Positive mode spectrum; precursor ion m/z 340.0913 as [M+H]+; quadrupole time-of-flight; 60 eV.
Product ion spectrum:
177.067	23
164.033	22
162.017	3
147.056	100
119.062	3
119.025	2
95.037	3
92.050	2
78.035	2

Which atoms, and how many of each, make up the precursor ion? C15H13F3N3O3+
Anyone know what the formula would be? C15H12F3N3O3
Proposed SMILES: O=C(Nc1cnc2c(c1)COCC2)c1ccc(OC(F)(F)F)cn1
